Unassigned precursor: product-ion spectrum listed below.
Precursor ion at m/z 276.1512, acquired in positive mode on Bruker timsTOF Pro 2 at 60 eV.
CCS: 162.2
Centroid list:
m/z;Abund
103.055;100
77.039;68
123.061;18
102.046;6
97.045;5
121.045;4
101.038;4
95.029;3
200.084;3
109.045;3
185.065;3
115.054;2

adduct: [M+H]+
formula: C15H18FN3O
groups: tertiary amine, benzene ring, aryl fluoride
smiles: Cc1nnc(CN(CCc2cccc(F)c2)C2CC2)o1
